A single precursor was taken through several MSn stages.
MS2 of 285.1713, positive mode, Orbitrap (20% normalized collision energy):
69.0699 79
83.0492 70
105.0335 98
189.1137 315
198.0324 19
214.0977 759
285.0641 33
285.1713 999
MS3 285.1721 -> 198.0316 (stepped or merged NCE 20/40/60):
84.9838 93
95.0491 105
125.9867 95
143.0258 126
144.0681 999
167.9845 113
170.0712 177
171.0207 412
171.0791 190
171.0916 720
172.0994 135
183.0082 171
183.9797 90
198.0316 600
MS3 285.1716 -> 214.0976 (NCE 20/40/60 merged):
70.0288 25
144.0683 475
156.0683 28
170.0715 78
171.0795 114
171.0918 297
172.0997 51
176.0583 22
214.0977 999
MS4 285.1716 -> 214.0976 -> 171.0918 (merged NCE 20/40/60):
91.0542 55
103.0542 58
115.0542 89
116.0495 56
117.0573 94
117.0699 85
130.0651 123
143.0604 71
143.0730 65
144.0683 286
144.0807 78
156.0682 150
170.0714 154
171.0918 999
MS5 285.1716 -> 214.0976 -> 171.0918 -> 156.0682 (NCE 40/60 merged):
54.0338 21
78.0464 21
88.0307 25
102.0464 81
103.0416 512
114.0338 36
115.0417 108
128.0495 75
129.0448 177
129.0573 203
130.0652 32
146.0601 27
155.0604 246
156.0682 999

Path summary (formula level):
C16H21N4O+ -(C4H9N)-> C12H12N3O+ -(CHNO)-> C11H11N2+ -(CH3)-> C10H8N2+
Question: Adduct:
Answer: [M+H]+
Question: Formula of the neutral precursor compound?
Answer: C16H20N4O
Question: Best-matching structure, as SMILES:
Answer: CC(NC(=O)N1CCCC1)c1ccc(-n2ccnc2)cc1
